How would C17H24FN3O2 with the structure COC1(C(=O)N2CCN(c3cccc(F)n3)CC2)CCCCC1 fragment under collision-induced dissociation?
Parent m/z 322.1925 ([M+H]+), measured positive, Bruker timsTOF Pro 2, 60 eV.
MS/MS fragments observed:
strong (>30%): 79.056 81.071 [C6H9+] 139.068 [C7H8FN2+]
medium (5-30%): 77.040 96.025 [C5H3FN+] 113.097 [C7H13O+] 137.052 [C7H6FN2+] 165.083 [C9H10FN2+] 166.079 [C8H9FN3+]
weak (<5%): 109.066 112.057 113.052 [C5H6FN2+]
